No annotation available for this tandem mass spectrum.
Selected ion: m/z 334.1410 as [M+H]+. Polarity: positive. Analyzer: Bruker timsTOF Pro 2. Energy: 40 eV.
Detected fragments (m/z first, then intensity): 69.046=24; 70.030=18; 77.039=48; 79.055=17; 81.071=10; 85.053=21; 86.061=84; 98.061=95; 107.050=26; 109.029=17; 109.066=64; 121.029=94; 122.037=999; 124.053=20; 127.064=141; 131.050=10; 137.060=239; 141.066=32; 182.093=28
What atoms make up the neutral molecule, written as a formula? C16H19N3O5. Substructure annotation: amide; methoxy; benzene ring; morpholine. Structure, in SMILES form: COc1ccccc1OCC(=O)N1CCOCC1c1nc(C)no1. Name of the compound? 2-(2-methoxyphenoxy)-1-[3-(3-methyl-1,2,4-oxadiazol-5-yl)morpholin-4-yl]ethan-1-one.
